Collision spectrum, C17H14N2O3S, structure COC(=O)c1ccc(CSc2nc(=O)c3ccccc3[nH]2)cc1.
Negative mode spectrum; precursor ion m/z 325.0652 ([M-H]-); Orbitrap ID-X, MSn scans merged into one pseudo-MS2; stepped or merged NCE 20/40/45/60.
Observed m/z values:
41.9982 16
57.9755 21
116.0378 15
145.0405 45
148.0098 4
176.0045 22
204.0692 8
231.0563 10
232.0641 80
235.0511 2
291.0772 97
292.0849 3
325.0650 100
